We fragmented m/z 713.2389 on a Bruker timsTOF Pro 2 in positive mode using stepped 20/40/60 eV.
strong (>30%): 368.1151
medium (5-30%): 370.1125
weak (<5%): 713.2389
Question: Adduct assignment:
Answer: [2M+Na]+
Question: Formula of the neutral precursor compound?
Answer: C18H20ClN3O2
Question: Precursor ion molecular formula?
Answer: C36H40Cl2N6NaO4+
